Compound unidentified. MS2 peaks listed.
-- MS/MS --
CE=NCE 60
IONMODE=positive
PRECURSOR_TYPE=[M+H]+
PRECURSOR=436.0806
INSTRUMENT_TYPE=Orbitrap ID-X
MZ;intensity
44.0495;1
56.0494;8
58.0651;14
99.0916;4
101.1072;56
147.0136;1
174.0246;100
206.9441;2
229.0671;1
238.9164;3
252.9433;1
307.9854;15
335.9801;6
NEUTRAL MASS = 435.0728
PRECURSOR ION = C18H23BrN5OS+
FRAGMENTS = 335.9801 C13H11BrN3OS+; 307.9854 C12H11BrN3S+; 101.1072 C5H13N2+; 58.0651 C3H8N+; 56.0494 C3H6N+
FORMULA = C18H22BrN5OS
RDBE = 10
GROUPS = phenol, tertiary amine, benzene ring, piperazine, thiazole, aryl bromide
SMILES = CCc1nc2sc(C(c3cccc(Br)c3)N3CCN(C)CC3)c(O)n2n1
